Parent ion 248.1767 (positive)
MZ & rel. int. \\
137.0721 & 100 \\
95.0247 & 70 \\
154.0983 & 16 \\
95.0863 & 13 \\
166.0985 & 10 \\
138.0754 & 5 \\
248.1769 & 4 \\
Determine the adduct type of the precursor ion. [M+H-H2O]+. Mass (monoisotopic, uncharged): 265.1790. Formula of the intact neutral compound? C14H23N3O2. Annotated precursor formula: C14H22N3O+. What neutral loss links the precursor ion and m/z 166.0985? C6H10. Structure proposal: CC(C)n1ccc(C(=O)NCC2(O)CCCC2C)n1. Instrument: Bruker timsTOF Pro 2. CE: 20/40/60 eV combined. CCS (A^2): 165.6.
